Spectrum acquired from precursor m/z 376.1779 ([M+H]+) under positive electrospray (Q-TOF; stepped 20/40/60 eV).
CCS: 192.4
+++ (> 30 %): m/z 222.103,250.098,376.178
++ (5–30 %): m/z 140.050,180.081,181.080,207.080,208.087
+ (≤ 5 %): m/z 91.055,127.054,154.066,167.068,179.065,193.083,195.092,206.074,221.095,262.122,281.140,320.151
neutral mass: 375.1695
precursor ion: C21H22N5O2+
fragments: 250.098 C15H12N3O+; 222.103 C14H12N3+; 208.087 C13H10N3+
formula: C21H21N5O2
rdbe: 14
groups: amide; benzene ring; pyridine; pyrazole
smiles: Cc1cc(CN(C)C(=O)c2cc(-c3ccccc3)nc3c2c(C)nn3C)no1
